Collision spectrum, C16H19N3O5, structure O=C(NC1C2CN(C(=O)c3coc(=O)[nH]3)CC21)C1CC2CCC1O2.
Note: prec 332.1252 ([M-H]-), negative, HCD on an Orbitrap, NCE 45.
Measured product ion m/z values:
[
41.998 | 66.6
68.050 | 7.6
72.009 | 9.7
81.993 | 13.1
83.024 | 20.8
84.009 | 91.5
127.014 | 70.9
139.014 | 12.8
140.071 | 32.7
192.102 | 100.0
221.128 | 11.4
332.124 | 7.3
]
